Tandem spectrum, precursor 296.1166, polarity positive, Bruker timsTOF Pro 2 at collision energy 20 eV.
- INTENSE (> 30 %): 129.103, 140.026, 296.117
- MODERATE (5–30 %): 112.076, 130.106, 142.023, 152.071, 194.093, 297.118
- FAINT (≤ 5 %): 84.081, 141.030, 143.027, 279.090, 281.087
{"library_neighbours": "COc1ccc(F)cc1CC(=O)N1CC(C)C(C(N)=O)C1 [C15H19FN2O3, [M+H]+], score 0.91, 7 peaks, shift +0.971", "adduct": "[M+H]+", "formula": "C14H18ClN3O2", "precursor_ion": "C14H19ClN3O2+", "fragments": "140.026 C7H7ClN+, 129.103 C6H13N2O+, 112.076 C6H10NO+", "smiles": "NC(=O)C1CCCN(C(=O)CNc2ccc(Cl)cc2)C1"}
